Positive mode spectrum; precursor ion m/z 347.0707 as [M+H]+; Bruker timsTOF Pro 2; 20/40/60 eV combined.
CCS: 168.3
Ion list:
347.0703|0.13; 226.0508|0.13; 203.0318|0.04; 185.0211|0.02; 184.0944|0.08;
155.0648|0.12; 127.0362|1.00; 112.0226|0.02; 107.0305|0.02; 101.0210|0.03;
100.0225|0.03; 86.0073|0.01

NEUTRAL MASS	346.0621
PRECURSOR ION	C14H17F2N2O2S2+
FORMULA	C14H16F2N2O2S2
SMILES	CCN(CCc1nccs1)S(=O)(=O)Cc1c(F)cccc1F
